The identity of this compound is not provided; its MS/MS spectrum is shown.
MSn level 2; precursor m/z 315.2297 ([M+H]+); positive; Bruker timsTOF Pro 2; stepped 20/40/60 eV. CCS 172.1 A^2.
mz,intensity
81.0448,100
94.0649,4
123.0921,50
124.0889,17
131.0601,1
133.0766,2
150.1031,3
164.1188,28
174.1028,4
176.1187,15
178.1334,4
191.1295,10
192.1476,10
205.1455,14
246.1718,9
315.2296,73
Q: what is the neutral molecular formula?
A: C17H26N6
Q: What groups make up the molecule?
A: tertiary amine, aniline nitrogen, pyrrolidine, pyrazole
Q: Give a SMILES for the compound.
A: CC(C)n1nccc1CN1CCCC1c1ccc(N(C)C)nn1
